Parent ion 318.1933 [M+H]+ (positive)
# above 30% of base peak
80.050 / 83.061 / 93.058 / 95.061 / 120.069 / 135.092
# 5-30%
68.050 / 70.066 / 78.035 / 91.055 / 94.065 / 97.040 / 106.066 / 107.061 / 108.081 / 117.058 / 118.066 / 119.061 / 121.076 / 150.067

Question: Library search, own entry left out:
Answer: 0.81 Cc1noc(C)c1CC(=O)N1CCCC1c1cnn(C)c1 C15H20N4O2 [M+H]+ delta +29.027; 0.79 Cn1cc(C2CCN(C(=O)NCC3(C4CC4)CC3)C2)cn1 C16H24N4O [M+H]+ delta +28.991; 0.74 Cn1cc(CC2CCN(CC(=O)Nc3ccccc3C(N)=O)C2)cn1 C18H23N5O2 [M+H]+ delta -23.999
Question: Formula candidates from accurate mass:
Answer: C11H26F3N5S (-0.2 ppm), C14H28N3O3P (-2.5 ppm), C16H23N5O2 (+2.7 ppm), C13H27ClF3N3 (+4.6 ppm); 15 CHNOPSFCl formulas within 10 ppm
Question: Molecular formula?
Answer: C16H23N5O2
Question: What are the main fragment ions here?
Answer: 135.092 C8H11N2+, 120.069 C7H8N2+, 95.061 C5H7N2+, 93.058 C6H7N+, 83.061 C4H7N2+
Question: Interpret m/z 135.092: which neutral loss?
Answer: C8H13N3O2
Question: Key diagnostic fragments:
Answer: 70.066 = pyrrolinium (proline/pyrrolidine immonium)
Question: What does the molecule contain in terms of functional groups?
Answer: urea, pyrrolidine, pyrazole
Question: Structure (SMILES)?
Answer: O=C(Nc1c(C)noc1C(C)C)N1CCC(n2cc(C)cn2)C1
Question: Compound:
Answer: 3-(4-methyl-1H-pyrazol-1-yl)-N-[3-methyl-5-(propan-2-yl)-1,2-oxazol-4-yl]pyrrolidine-1-carboxamide
Question: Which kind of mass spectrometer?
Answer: Bruker timsTOF Pro 2
Question: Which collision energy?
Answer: 60 eV
Question: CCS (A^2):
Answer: 179.0
